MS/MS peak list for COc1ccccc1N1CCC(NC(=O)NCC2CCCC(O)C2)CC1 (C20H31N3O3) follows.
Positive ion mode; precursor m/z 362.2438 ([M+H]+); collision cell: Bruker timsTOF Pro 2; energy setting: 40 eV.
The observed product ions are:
peak 239.176 / 4 <C13H23N2O2+>
peak 233.129 / 81 <C13H17N2O2+>
peak 190.123 / 100 <C12H16NO+>
peak 188.108 / 6 <C12H14NO+>
peak 174.092 / 4 <C11H12NO+>
peak 162.092 / 14 <C10H12NO+>
peak 136.077 / 26 <C8H10NO+>
peak 95.086 / 5 <C7H11+>
Collision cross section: 191.3
